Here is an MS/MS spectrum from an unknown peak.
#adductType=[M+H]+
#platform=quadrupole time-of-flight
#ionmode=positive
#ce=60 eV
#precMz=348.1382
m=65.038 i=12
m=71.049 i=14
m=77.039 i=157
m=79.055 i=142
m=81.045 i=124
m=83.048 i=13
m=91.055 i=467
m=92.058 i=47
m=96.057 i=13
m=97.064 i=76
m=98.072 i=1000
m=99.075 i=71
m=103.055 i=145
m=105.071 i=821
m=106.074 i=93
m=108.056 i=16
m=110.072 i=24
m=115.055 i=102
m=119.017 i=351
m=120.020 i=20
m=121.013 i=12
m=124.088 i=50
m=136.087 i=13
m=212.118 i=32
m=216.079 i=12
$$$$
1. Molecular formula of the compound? C17H21N3O3S
2. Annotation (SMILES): Cc1cc(NC(=O)CCc2ccccc2)n(C2CCS(=O)(=O)C2)n1
3. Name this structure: N-[1-(1,1-dioxo-1lambda6-thiolan-3-yl)-3-methyl-1H-pyrazol-5-yl]-3-phenylpropanamide
